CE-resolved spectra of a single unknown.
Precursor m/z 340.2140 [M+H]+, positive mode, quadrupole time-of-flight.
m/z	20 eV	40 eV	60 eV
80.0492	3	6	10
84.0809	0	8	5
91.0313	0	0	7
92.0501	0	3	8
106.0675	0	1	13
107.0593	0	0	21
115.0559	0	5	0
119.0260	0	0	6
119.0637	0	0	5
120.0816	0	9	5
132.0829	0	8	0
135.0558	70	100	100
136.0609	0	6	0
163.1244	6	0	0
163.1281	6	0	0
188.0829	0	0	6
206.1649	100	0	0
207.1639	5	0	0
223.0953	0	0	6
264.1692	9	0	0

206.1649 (C12H20N3+) is most intense at low collision energy but is overtaken by 135.0558 (C7H7N2O+) at high collision energy.
Which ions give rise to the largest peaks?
206.1649 C12H20N3+, 135.0558 C7H7N2O+, 106.0675 C7H8N+
Elemental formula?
C19H25N5O
Proposed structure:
n1cc(NC(=O)N(C)CC2CCN(C)C2c2cccnc2)ccc1C
